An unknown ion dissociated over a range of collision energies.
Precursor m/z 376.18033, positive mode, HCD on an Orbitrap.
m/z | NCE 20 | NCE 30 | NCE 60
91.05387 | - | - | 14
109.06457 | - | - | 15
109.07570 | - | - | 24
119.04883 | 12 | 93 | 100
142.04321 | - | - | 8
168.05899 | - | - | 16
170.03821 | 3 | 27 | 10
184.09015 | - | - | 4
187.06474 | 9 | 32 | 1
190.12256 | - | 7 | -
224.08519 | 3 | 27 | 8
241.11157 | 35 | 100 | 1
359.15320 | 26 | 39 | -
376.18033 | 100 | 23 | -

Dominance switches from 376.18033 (C18H26N5O2S+) to 119.04883 (C8H7O+) across the collision energy range.
By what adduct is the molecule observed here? [M+H]+
MS2 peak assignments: 359.15320 C18H23N4O2S+; 241.11157 C10H17N4OS+; 224.08519 C10H14N3OS+; 187.06474 C6H11N4OS+; 170.03821 C6H8N3OS+; 119.04883 C8H7O+; 91.05387 C7H7+
Provide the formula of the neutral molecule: C18H25N5O2S
Best-matching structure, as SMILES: CCn1c(SCC(N)=O)nnc1C(NC(=O)c1cccc(C)c1)C(C)C
